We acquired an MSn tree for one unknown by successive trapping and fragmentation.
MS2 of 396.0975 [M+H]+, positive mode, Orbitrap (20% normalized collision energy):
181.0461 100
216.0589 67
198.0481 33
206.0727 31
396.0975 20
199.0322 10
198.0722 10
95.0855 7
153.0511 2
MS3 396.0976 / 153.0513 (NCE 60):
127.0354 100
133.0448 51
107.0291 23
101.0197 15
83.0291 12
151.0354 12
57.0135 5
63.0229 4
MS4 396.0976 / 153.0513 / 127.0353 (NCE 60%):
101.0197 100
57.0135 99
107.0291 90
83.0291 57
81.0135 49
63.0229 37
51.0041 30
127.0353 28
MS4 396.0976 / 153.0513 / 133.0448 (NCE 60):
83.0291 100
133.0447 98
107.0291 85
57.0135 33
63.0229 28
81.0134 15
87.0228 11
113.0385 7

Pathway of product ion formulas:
C20H18ClF3NO2+, minus C11H11ClFNO2 gives C9H7F2+, minus C2H2 gives C7H5F2+
C20H18ClF3NO2+, minus C11H11ClFNO2 gives C9H7F2+, minus FH gives C9H6F+
1. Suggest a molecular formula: C20H17ClF3NO2
2. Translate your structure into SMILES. C1(NC(=O)C2CC2c2c(F)cccc2F)CCOC1c1ccc(Cl)c(F)c1
